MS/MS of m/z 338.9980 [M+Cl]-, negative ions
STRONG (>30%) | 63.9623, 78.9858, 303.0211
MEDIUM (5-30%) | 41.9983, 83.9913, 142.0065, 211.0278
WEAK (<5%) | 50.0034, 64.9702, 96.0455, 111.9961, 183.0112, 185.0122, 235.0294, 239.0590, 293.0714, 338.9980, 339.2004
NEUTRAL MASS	304.0285
FORMULA	C11H13ClN2O4S
SMILES	COc1ncc(C(=O)NC2CCS(=O)(=O)C2)cc1Cl
INSTRUMENT	Orbitrap ID-X, MSn scans merged into one pseudo-MS2
COLLISION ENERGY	stepped or merged NCE 15/20/40/60
